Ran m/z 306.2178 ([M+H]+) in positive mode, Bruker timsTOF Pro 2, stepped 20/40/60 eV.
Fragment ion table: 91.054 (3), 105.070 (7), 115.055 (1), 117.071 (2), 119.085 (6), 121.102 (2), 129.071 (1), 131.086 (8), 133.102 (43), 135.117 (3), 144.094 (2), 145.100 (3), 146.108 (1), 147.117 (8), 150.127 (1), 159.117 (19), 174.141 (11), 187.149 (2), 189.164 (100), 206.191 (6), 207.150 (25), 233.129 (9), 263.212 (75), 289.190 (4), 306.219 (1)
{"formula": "C17H27N3O2", "smiles": "c1(CCNC(=O)CNC(N)=O)c(C)cc(C(C)(C)C)cc1C"}
